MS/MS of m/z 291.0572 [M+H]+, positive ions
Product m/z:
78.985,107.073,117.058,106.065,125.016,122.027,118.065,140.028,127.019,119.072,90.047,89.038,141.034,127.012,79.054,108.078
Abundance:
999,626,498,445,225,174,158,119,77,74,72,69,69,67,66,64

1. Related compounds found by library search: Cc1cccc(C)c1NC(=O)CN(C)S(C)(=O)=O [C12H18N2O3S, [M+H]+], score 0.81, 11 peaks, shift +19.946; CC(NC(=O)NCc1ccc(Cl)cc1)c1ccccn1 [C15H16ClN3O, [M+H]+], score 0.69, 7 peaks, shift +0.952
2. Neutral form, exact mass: 290.0492
3. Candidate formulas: C11H15ClN2O3S (+2.5 ppm), C17H10N2OS (-5.0 ppm), C8H15FO8S (+9.5 ppm), C10H12F2N4S2 (+9.6 ppm); 61 CHNOPSFCl formulas within 10 ppm
4. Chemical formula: C11H15ClN2O3S
5. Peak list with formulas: 127.019 C9H3O+, 122.027 C3H8NO2S+, 118.065 C8H8N+, 117.058 C8H7N+, 107.073 C7H9N+, 106.065 C7H8N+, 90.047 C7H6+, 78.985 CH3O2S+
6. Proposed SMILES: Cc1cc(Cl)ccc1NC(=O)CN(C)S(C)(=O)=O
7. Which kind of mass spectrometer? Bruker timsTOF Pro 2
8. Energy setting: 60 eV
9. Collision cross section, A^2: 162.4
